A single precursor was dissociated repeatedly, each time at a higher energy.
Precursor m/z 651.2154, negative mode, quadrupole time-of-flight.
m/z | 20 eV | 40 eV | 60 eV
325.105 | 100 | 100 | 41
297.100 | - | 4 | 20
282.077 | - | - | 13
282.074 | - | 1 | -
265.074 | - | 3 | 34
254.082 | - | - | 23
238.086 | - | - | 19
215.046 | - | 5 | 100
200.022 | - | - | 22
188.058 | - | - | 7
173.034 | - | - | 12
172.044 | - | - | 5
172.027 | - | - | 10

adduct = [2M-H]-
fragments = 325.105 C15H13N6O3-
formula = C15H14N6O3
smiles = COC(=O)c1cn(-c2cccc(NC(=O)c3ccnn3C)c2)nn1
name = methyl 1-[3-(1-methyl-1H-pyrazole-5-amido)phenyl]-1H-1,2,3-triazole-4-carboxylate
